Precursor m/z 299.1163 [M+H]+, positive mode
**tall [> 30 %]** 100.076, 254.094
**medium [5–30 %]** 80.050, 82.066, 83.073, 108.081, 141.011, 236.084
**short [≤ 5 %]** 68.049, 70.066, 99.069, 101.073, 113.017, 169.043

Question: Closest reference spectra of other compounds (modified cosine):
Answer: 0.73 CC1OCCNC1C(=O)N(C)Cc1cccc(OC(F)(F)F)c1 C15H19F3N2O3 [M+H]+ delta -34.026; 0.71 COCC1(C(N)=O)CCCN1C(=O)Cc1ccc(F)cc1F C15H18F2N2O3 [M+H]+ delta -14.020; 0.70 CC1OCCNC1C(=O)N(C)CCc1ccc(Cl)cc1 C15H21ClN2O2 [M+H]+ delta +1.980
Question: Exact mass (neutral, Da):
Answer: 298.1084
Question: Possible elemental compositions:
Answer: C9H16F2N4O5 (+0.5 ppm), C14H19ClN2O3 (+2.0 ppm), C12H24ClO4P (-3.5 ppm); 38 CHNOPSFCl formulas within 10 ppm
Question: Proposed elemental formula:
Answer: C14H19ClN2O3
Question: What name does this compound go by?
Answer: 1-[3-(4-chlorophenoxy)propyl]-4-hydroxypyrrolidine-2-carboxamide
Question: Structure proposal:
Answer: NC(=O)C1CC(O)CN1CCCOc1ccc(Cl)cc1
Question: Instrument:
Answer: Bruker timsTOF Pro 2
Question: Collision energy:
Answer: 40 eV
